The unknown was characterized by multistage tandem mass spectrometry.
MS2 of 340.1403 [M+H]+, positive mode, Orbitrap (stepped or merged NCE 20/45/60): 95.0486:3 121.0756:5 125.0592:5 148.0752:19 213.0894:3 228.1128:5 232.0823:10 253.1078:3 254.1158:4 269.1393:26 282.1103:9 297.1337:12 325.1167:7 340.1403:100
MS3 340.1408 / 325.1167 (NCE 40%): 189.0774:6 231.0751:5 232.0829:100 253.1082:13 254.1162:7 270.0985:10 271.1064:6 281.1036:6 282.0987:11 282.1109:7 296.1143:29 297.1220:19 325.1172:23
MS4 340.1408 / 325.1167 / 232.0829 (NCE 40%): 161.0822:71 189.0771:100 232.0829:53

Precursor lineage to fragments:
C17H18N5O3+, minus CH3 gives C16H15N5O3+, minus C6H5O gives C10H10N5O2+
FORMULA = C17H17N5O3
SMILES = COc1cccc(-n2c(C)c(C)n3c4c(=O)[nH]c(=O)n(C)c4nc23)c1
